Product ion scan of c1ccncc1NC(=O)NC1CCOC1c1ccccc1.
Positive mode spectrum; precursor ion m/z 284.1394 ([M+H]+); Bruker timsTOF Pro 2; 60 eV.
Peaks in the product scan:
strong (>30%): 121.040 [C6H5N2O+] 95.061 [C5H7N2+]
medium (5-30%): 78.034 [C5H4N+] 93.045 [C5H5N2+] 68.050 [C4H6N+] 94.029 [C5H4NO+]
weak (<5%): 91.055 [C7H7+] 66.035 [C4H4N+]
Collision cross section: 167.0
